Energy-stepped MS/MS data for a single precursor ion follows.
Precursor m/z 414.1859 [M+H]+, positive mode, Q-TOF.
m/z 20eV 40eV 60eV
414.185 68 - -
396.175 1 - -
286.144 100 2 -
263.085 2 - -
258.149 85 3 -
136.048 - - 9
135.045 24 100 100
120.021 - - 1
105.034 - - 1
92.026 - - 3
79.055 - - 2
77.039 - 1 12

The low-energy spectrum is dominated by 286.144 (C17H20NO3+), the high-energy spectrum by 135.045 (C8H7O2+).
{"formula": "C22H27N3O3S", "name": "N-(4,5-dimethyl-1,3-thiazol-2-yl)-1-(2-methoxybenzoyl)-octahydro-1H-indole-2-carboxamide", "smiles": "COc1ccccc1C(=O)N1C(C(=O)Nc2nc(C)c(C)s2)CC2CCCCC21"}
